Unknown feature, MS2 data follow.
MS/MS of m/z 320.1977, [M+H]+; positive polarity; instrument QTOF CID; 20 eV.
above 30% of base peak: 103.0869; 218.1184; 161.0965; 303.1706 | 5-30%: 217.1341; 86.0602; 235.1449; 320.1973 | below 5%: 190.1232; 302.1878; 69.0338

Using [M+H]+, the arithmetic 320.1977 - 1.0073 gives 319.1904 Da for M.
Candidates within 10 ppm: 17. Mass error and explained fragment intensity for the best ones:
C17H25N3O3 +2.6 ppm, 100%
C12H26ClN7O +5.3 ppm, 76%
C10H22FN9O2 +7.4 ppm, 99%
Most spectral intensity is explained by C17H25N3O3; it sits at +2.6 ppm with RDBE 7.
Interpreting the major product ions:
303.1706 C17H23N2O3+, loss of ammonia (H3N)
235.1449 C13H19N2O2+, loss of C4H7NO
218.1184 C13H16NO2+, loss of C4H10N2O
217.1341 C13H17N2O+, loss of C4H9NO2
161.0965 C11H13O+, loss of C6H13N3O2
103.0869 C4H11N2O+, loss of C13H15NO2
86.0602 C4H8NO+, loss of C13H18N2O2
Matched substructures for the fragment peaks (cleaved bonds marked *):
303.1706 *C(=O)CC(C)NC(=O)CNC(=O)c1ccc(C(C)(C)C)cc1
235.1449 *NC(=O)CNC(=O)c1ccc(C(C)(C)C)cc1
218.1184 *C(=O)CNC(=O)c1ccc(C(C)(C)C)cc1
161.0965 *C(=O)c1ccc(C(C)(C)C)cc1
What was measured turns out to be CC(CC(N)=O)NC(=O)CNC(=O)c1ccc(C(C)(C)C)cc1, i.e. C17H25N3O3.
